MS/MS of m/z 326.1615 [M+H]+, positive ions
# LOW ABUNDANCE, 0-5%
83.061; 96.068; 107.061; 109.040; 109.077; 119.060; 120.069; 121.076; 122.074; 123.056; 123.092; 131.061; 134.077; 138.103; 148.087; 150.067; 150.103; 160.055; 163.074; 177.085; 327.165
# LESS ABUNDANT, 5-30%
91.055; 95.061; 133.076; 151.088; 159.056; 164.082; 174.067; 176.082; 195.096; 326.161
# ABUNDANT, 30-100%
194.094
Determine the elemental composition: C17H19N5O2
Contained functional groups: benzene ring, imidazole
What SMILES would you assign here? Cc1ccc(-c2noc(NC3CCOC3c3nccn3C)n2)cc1
MS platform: Bruker timsTOF Pro 2
Energy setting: 20/40/60 eV combined
CCS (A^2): 176.3
